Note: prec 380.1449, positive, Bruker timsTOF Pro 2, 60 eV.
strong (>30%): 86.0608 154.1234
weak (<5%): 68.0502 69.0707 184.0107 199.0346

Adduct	[M+H]+
Candidate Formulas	C18H22FN3O3S (+2.7 ppm), C10H27ClN5O6P (-3.0 ppm), C15H27Cl2N5S (+3.2 ppm), C11H19F2N9O2S (+6.8 ppm), C17H22ClN5O3 (-9.2 ppm); 109 CHNOPSFCl formulas within 10 ppm
Formula	C18H22FN3O3S
Rdbe	9
Name	4-cyclopentyl-N-(6-fluoro-4-methoxy-1,3-benzothiazol-2-yl)morpholine-3-carboxamide
Smiles	COc1cc(F)cc2sc(NC(=O)C3COCCN3C3CCCC3)nc12
